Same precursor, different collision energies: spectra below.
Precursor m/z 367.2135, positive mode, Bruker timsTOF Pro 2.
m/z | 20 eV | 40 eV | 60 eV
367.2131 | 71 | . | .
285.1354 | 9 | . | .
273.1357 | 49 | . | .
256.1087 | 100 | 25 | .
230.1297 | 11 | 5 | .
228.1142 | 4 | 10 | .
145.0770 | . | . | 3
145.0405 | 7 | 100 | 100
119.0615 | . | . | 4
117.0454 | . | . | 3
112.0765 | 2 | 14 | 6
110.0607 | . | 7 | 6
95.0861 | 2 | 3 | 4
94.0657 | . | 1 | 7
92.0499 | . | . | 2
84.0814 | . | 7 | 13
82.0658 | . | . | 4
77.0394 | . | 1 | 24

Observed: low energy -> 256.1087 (C14H14N3O2+) base peak; high energy -> 145.0405 (C8H5N2O+) base peak.
ADDUCT	[M+H]+
FRAGMENTS	273.1357 C14H17N4O2+, 256.1087 C14H14N3O2+, 230.1297 C13H16N3O+, 145.0405 C8H5N2O+, 112.0765 C6H10NO+, 84.0814 C5H10N+, 77.0394 C6H5+
FORMULA	C21H26N4O2
SMILES	O=C(NCCC1=CCCC1)N1CCC(c2nc(-c3ccccc3)no2)CC1
